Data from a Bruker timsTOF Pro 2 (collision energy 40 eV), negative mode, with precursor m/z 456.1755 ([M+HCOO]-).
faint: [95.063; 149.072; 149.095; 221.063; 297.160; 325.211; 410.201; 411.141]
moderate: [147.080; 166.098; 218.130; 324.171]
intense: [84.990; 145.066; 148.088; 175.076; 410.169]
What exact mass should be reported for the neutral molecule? 411.1770
Formula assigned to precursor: C21H25F3N3O5-
Assign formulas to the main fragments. 410.169 C20H23F3N3O3-; 175.076 C11H11O2-; 148.088 C8H10N3-; 145.066 C10H9O-; 84.990 CF3O-
Looking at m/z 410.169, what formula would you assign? C20H23F3N3O3-
In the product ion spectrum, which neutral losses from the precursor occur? CH2O2 (formic acid from the adduct) to 410.169
What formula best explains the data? C20H24F3N3O3
In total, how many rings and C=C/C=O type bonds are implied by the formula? 9
Substructure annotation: amide; benzene ring; pyrazole; trifluoromethyl
SMILES: Cc1c(CCC(=O)NC2(c3cccc(OC(F)(F)F)c3)CCOCC2)cnn1C
